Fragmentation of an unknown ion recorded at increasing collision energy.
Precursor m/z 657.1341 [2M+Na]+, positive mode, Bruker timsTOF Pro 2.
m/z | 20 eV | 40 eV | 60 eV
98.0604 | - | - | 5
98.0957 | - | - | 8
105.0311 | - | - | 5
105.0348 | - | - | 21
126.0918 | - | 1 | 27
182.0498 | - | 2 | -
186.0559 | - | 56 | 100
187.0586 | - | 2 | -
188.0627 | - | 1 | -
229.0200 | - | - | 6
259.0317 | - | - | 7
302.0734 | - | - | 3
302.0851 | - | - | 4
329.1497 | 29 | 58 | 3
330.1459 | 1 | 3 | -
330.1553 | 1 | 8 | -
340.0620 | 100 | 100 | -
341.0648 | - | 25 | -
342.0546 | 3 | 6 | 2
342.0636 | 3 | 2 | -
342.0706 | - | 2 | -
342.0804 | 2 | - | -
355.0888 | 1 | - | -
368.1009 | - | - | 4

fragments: 340.0620 C16H15NNaO4S+, 105.0348 C7H5O+
formula: C16H15NO4S
smiles: COc1cc(NC(=O)c2sccc2C2CC2)ccc1C(=O)O
name: 4-(3-cyclopropylthiophene-2-amido)-2-methoxybenzoic acid
